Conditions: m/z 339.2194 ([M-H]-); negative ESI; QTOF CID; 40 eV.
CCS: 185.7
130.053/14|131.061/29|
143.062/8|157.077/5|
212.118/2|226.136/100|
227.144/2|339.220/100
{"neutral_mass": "340.2263", "formula": "C20H28N4O", "rdbe": "9", "groups": "amide, tertiary amine, benzene ring, piperidine, imidazole", "smiles": "O=C(CN1CCC(Cc2nc3ccccc3[nH]2)CC1)N1CCCCC1"}
